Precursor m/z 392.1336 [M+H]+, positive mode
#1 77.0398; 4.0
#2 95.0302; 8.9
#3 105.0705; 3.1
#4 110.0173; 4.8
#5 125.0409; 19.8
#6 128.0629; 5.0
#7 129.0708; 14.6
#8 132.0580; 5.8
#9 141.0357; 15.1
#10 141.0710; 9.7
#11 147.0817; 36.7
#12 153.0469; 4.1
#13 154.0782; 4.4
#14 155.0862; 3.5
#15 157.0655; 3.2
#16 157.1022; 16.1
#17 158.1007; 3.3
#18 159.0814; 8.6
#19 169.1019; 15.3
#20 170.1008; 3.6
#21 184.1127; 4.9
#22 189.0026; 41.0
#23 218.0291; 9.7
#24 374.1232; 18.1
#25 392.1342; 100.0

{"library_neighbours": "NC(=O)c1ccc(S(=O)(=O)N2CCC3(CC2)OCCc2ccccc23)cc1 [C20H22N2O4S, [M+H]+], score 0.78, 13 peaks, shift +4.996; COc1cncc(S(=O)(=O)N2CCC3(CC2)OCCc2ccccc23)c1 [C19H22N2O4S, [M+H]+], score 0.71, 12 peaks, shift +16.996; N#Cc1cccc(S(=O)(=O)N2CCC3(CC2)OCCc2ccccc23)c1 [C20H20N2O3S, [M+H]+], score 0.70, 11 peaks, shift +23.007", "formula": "C20H22FNO4S", "fragments": "374.1232 C20H21FNO3S+, 218.0291 C8H9FNO3S+, 189.0026 C7H6FO3S+", "neutral_losses": "H2O (water) to 374.1232", "rdbe": "10", "smiles": "COc1ccc(S(=O)(=O)N2CCC3(CC2)OCCc2ccccc23)cc1F", "instrument": "Bruker timsTOF Pro 2", "collision_energy": "20/40/60 eV combined", "ccs": "190.1"}
